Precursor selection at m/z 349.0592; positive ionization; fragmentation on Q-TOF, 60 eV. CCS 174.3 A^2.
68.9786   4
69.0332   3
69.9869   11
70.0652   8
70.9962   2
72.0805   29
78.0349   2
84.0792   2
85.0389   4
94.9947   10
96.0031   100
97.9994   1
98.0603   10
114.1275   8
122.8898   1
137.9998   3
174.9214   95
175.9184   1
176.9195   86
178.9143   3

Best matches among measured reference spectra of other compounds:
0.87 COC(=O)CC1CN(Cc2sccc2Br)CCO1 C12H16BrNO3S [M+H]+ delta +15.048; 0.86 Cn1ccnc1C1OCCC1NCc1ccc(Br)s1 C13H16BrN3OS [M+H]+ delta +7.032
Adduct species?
[M+H]+
Neutral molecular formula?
C13H21BrN2O2S
Determine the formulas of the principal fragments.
174.9214 C5H4BrS+, 96.0031 C5H4S+, 72.0805 C4H10N+
Groups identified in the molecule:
alcohol, urea, thiophene, aryl bromide
What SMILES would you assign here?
s1c(Br)ccc1CNC(=O)N(CC(C)(C)O)C(C)C
